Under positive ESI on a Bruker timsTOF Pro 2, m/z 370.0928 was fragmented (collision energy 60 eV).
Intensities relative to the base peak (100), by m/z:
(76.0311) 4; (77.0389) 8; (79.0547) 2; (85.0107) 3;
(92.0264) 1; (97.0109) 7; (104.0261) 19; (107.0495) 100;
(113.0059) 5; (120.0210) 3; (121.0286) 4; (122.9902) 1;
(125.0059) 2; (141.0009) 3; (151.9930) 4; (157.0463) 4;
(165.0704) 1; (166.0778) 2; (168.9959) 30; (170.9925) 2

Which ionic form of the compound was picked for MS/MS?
[M+H]+
Which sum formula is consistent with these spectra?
C17H17F2NO4S
Output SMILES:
CCS(=O)(=O)c1ccccc1C(=O)NCc1ccc(OC(F)F)cc1
